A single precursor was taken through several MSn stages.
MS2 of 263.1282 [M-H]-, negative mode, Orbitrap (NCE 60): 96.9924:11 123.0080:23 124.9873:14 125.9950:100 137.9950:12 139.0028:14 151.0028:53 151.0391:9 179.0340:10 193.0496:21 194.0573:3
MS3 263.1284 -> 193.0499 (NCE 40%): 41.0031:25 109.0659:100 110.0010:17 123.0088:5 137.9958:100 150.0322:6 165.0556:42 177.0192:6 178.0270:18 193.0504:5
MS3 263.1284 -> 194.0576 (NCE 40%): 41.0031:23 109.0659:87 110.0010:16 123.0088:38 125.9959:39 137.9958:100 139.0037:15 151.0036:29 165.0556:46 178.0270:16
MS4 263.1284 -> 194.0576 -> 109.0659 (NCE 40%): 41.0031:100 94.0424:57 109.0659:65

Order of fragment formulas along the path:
C15H19O4- -(C5H10)-> C10H9O4-
C15H19O4- -(C5H9)-> C10H10O4- -(C3HO3)-> C7H9O-
Formula: C15H20O4
Np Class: Terpenoids / Meroterpenoids / Polyprenylated cyclic polyketides (Hop meroterpenoids)
Smiles: CC(C)=CCC1(CC=C(C)C)C(=O)C(O)=C(O)C1=O
Name: hulupinic acid
